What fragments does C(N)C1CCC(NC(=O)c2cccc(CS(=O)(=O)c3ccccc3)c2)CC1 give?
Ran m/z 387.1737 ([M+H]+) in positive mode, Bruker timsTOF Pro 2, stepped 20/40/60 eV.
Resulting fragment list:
+++ > 30 % at m/z 387.1743 [C21H27N2O3S+], 134.0608 [C8H8NO+], 259.0435 [C14H11O3S+].
++ 5–30 % at m/z 370.1482 [C21H24NO3S+], 95.0865 [C7H11+], 119.0499 [C8H7O+], 276.0699 [C14H14NO3S+], 112.1130 [C7H14N+], 91.0549 [C7H7+], 118.0420 [C8H6O+], 90.0473 [C7H6+].
+ ≤ 5 % at m/z 106.0663 [C7H8N+], 93.0705 [C7H9+], 125.0065 [C6H5OS+], 133.0292, 245.1657 [C15H21N2O+].
Ion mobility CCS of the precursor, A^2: 192.1
